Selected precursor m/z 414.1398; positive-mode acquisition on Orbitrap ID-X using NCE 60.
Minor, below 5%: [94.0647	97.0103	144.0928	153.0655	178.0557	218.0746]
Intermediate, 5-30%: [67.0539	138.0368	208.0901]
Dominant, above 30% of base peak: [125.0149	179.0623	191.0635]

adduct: [M+H]+
formula: C22H24ClN3OS
smiles: Cn1cc(-c2cccs2)nc1CCNC(=O)C1(c2ccc(Cl)cc2)CCCC1
